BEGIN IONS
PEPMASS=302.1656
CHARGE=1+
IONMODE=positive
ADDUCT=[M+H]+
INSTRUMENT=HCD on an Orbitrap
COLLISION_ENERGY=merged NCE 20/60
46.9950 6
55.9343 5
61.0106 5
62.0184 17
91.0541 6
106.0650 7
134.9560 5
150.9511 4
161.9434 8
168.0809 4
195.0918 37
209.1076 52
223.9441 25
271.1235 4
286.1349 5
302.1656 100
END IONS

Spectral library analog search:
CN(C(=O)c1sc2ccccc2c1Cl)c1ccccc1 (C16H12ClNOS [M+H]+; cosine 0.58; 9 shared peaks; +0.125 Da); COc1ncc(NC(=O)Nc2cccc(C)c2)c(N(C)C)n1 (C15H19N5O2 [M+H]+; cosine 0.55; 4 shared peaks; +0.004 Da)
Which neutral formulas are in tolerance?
C20H19N3 (+1.4 ppm), C12H20F5N3 (+1.9 ppm), C9H22ClF2N7 (-3.3 ppm), C12H23N5O2S (+3.6 ppm); 10 CHNOPSFCl formulas within 5 ppm
Deduce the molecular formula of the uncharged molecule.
C20H19N3
Name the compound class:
Benzene and substituted derivatives / Diphenylmethanes
Contained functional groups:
aniline nitrogen, benzene ring
Give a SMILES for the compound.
CC1=CC(=C(c2ccc(N)cc2)c2ccc(N)cc2)C=CC1=N
